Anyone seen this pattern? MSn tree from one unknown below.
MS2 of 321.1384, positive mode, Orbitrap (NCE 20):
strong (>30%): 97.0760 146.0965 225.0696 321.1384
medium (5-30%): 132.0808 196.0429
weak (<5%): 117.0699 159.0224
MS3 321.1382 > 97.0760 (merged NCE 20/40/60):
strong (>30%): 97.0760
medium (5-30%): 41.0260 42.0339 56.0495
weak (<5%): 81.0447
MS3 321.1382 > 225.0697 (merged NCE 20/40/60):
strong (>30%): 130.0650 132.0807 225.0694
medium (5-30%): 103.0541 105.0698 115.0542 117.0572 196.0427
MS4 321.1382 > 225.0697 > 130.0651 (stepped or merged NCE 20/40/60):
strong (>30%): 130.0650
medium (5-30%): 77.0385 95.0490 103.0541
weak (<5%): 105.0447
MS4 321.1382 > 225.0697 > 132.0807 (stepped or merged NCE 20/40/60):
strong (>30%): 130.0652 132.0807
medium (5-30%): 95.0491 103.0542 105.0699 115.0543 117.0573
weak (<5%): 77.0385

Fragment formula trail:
C15H21N4O2S+ -(C10H12N2O2S)-> C5H9N2+
C15H21N4O2S+ -(C5H8N2)-> C10H13N2O2S+ -(CH5NO2S)-> C9H8N+
C15H21N4O2S+ -(C5H8N2)-> C10H13N2O2S+ -(CH3NO2S)-> C9H10N+
What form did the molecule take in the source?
[M+H]+
Identify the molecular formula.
C15H20N4O2S
What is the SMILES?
C1c2ccccc2CNC1CNS(=O)(=O)c1cn(C)nc1C
